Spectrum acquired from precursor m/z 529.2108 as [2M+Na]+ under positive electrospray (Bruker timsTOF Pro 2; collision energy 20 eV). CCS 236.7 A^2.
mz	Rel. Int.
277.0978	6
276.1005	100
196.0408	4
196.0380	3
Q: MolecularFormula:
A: C16H15NO2
Q: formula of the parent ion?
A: C32H30N2NaO4+
Q: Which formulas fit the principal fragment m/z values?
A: 276.1005 C16H15NNaO2+; 196.0408 C12H6NO2+; 196.0380 C10H7NNaO2+
Q: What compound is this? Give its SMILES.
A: O=C(OC1(C2CC2)CC1)c1nccc2ccccc12
